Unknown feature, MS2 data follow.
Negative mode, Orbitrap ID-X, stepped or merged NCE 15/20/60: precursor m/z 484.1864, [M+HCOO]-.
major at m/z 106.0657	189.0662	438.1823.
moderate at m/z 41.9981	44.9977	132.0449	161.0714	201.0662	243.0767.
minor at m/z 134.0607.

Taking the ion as [M+HCOO]-, the neutral mass is 484.1864 - 44.9982 = 439.1882 Da.
How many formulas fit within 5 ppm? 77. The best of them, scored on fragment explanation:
C22H34ClN3S2 -0.2 ppm, 66%
C22H25F4N3O2 -0.2 ppm, 66%
C20H22FN9O2 +0.3 ppm, 66%
C21H26N7O2P -0.8 ppm, 66%
C27H25N3O3 -3.2 ppm, 66%
Equal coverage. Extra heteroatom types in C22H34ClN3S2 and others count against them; C27H25N3O3 stands (-3.2 ppm, RDBE 17).
Fragment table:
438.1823 C27H24N3O3-, loss of formic acid from the adduct (CH2O2)
201.0662 C11H9N2O2-, loss of C17H17NO3
189.0662 C10H9N2O2-, loss of C18H17NO3
161.0714 C9H9N2O-, loss of C19H17NO4
132.0449 C8H6NO-, loss of C20H20N2O4
106.0657 C7H8N-, loss of C21H18N2O5
41.9981 CNO-, loss of C27H26N2O4; cyanate
Match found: C27H25N3O3 / Cc1cccc(N2C(=O)NC(CCC(=O)N3Cc4ccccc4-c4ccccc4C3)C2=O)c1
